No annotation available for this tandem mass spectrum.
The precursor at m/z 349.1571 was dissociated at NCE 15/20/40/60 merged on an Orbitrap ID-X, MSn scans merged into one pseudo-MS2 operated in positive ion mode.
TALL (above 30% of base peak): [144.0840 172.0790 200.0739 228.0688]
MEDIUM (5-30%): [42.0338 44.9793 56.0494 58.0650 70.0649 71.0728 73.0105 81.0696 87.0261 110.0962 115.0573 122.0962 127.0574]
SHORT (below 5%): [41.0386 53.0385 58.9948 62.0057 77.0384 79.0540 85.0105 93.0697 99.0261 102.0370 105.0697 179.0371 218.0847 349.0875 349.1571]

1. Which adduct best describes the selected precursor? [M+H]+
2. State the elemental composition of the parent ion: C18H25N2O3S+
3. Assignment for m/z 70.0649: C4H8N+
4. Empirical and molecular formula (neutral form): C18H24N2O3S
5. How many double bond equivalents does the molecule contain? 8
6. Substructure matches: amide, imide, thioether, benzene ring
7. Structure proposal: CCC1SC(CC)C(=O)N(CC(=O)Nc2cccc(C)c2C)C1=O
